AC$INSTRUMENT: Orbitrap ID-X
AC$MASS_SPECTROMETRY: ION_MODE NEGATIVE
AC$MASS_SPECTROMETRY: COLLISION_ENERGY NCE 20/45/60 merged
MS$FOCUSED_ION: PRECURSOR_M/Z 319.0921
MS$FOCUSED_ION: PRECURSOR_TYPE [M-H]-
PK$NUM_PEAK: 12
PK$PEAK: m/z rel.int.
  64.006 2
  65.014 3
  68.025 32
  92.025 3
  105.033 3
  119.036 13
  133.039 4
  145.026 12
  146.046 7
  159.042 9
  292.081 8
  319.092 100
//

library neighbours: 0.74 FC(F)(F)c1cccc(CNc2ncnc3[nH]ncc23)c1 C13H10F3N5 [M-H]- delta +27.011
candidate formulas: C15H19ClF2O3 (+0.9 ppm), C14H11F3N6 (-1.1 ppm), C15H16N2O6 (-4.6 ppm); 33 CHNOPSFCl formulas within 5 ppm
formula: C14H11F3N6
smiles: FC(F)(F)c1cccc(CNc2cc(-n3cncn3)ncn2)c1
